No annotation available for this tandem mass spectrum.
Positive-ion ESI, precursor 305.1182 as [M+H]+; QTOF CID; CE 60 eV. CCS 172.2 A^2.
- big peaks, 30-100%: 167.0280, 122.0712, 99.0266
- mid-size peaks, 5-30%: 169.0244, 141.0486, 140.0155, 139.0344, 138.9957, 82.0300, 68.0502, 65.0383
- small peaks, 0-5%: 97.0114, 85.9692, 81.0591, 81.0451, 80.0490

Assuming [M+H]+, what neutral mass results? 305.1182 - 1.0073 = 304.1109 Da.
formula_candidates=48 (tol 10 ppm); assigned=C13H16N6OS; error=+1.0 ppm; rdbe=9
Main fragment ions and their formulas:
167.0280 C7H7N2OS+, loss of C6H10N4
141.0486 C6H9N2S+, loss of C7H8N4O
138.9957 C5H3N2OS+, loss of C8H14N4
122.0712 C6H8N3+, loss of C7H9N3OS
Structural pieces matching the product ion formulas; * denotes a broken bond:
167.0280 *C(=O)Nc1nc2c(s1)CCC2
141.0486 *Nc1nc2c(s1)CCC2
122.0712 *Cc1nc(C2CC2)n[nH]1
The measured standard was 1-{4H,5H,6H-cyclopenta[d][1,3]thiazol-2-yl}-3-[(3-cyclopropyl-1H-1,2,4-triazol-5-yl)methyl]urea (C13H16N6OS), SMILES O=C(NCc1nc(C2CC2)n[nH]1)Nc1nc2c(s1)CCC2.
A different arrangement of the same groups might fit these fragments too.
